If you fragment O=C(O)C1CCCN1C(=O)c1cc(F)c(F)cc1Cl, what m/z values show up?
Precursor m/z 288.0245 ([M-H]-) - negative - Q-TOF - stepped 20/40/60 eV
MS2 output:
133.0462; 0.03
146.9820; 0.25 = C6H2ClF2-
179.0322; 0.07 = C10H5F2O-
180.0266; 0.24 = C9H4F2NO-
188.0520; 0.09 = C11H7FNO-
208.0580; 0.82 = C11H8F2NO-
244.0348; 0.21 = C11H9ClF2NO-
288.0239; 1.00 = C12H9ClF2NO3-
